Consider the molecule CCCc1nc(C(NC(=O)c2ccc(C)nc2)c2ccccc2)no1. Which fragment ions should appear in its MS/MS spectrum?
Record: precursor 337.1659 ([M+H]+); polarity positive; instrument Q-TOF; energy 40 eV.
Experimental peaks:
92.050:23%(C6H6N+) 94.065:6%(C6H8N+) 104.050:3%(C7H6N+)
117.057:3%(C8H7N+) 119.061:5%(C7H7N2+) 120.045:36%(C7H6NO+)
122.060:22%(C7H8NO+) 131.061:24%(C8H7N2+) 132.045:13%(C8H6NO+)
137.071:4%(C7H9N2O+) 147.056:100%(C8H7N2O+) 159.055:7%(C9H7N2O+)
180.081:17% 182.093:4% 197.107:3%(C13H13N2+)
201.103:3%(C12H13N2O+) 207.092:8%(C14H11N2+) 208.083:5%
210.079:3%(C13H10N2O+) 225.103:52%(C14H13N2O+)
Collision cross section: 195.0
